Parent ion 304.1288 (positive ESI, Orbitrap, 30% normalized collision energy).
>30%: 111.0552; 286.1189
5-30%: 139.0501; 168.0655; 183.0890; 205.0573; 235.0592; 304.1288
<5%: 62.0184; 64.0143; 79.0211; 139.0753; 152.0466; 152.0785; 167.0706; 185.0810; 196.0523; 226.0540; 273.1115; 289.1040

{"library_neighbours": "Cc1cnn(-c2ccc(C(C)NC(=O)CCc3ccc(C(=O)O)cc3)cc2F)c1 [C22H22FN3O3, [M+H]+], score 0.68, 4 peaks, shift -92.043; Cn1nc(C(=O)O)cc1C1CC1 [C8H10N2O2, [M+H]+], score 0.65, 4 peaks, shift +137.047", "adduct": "[M+H]+", "formula": "C15H17N3O4", "smiles": "COc1cc(NC(=O)c2cncc(C)n2)cc(OC)c1OC"}
